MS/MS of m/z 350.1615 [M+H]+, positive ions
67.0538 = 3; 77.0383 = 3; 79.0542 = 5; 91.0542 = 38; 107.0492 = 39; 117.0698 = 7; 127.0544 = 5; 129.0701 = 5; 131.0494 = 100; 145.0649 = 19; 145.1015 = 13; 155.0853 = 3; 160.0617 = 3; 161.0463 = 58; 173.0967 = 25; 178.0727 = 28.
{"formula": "C19H19N5O2", "fragments": "178.0727 C7H8N5O+, 161.0463 C7H5N4O+, 131.0494 C9H7O+, 107.0492 C7H7O+, 91.0542 C7H7+", "smiles": "c1(C(=O)NC2CC3(CCC3)Oc3ccccc32)nc2nccc(C)n2n1", "instrument": "Bruker timsTOF Pro 2", "collision_energy": "40 eV", "ccs": "190.0"}
